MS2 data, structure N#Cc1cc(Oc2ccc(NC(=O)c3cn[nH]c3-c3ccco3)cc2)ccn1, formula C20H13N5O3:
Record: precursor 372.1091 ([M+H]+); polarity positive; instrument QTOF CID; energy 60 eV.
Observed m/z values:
mz 161.035 abund 999, mz 134.024 abund 458, mz 133.040 abund 270, mz 106.029 abund 269, mz 78.034 abund 261,
mz 105.045 abund 197, mz 121.040 abund 160, mz 104.037 abund 91
Ion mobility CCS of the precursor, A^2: 201.4
